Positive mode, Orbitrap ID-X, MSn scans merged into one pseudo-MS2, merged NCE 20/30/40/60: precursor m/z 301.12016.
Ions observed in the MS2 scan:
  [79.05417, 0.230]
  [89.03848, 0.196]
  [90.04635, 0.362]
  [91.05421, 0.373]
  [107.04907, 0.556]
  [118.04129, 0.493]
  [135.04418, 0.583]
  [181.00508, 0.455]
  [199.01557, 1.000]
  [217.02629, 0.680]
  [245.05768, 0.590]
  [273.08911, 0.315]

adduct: [M+H]+
neutral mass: 300.1127
candidate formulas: C14H21FN2S2 (-0.5 ppm), C14H21O5P (+0.7 ppm), C17H12N6 (+1.8 ppm), C8H21ClN6O2S (-2.1 ppm), C9H16N8O2S (+4.0 ppm); 23 CHNOPSFCl formulas within 5 ppm
formula: C14H21O5P
smiles: CCOC(=O)c1ccc(CP(=O)(OCC)OCC)cc1
